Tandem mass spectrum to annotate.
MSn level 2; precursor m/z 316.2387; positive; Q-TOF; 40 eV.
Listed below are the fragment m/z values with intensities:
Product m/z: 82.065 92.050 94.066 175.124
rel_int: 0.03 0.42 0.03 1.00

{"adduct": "[M+H]+", "formula": "C19H29N3O", "smiles": "CCC1(CNC(=O)C2CCCCN2Cc2cccnc2)CCC1"}
